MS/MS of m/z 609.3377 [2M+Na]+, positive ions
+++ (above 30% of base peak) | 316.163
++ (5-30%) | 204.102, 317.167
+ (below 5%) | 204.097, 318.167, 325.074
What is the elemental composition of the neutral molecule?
C15H23N3O3
Can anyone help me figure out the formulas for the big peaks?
316.163 C15H23N3NaO3+
Structure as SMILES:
Cc1noc(C)c1NC(=O)NC1CCOC2(CCCC2)C1
Which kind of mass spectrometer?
Bruker timsTOF Pro 2
Which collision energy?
stepped 20/40/60 eV
Collision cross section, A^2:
256.9
